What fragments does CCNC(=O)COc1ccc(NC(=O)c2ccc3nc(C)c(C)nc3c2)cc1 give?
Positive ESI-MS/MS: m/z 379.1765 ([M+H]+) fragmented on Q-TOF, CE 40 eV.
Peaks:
{"productMz": [157.0766, 158.0844, 185.0719, 276.1138, 294.1248, 306.1247], "int": [101, 88, 1000, 28, 78, 28]}
Ion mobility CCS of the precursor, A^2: 186.8
